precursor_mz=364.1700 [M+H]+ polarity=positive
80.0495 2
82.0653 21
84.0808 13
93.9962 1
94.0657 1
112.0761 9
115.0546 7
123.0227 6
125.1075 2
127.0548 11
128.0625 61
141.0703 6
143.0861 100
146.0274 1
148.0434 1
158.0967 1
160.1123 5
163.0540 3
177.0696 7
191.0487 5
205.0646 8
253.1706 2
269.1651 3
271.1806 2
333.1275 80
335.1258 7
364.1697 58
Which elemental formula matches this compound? C18H25N3O3S. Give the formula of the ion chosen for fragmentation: C18H26N3O3S+. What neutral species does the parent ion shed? CH5N (methylamine) to 333.1275. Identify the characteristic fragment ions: 84.0808 = tetrahydropyridinium (piperidine type). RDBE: 8. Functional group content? amide, sulfonamide, benzene ring, piperidine. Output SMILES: c1cccc2c1C1CCC2N(C(=O)C2CCN(S(=O)(=O)NC)CC2)C1. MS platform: Bruker timsTOF Pro 2. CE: 20/40/60 eV combined. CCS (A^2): 185.3.
